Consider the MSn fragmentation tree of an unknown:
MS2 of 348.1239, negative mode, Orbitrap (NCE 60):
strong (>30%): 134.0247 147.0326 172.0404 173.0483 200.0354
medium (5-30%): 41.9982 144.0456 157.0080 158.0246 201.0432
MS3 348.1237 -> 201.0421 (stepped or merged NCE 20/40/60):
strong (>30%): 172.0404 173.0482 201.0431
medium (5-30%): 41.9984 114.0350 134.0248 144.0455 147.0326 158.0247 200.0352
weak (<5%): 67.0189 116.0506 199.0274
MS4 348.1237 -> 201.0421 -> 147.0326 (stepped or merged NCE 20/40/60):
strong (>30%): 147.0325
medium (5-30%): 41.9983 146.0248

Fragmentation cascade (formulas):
C21H18NO4- -(C10H11O)-> C11H7NO3- -(C3H2O)-> C8H5NO2-
{"adduct": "[M-H]-", "formula": "C21H19NO4", "name": "N-{3-[1-methyl-2-(4-methylphenyl)-2-oxoethoxy]phenyl}-2-furamide", "smiles": "Cc1ccc(C(=O)C(C)Oc2cccc(NC(=O)c3ccco3)c2)cc1"}
